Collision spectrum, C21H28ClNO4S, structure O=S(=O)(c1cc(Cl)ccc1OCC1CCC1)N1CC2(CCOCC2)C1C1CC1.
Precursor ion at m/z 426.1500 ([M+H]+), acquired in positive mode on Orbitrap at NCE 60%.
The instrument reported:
large | 67.0540 [C5H7+], 79.0538 [C6H7+], 142.9890
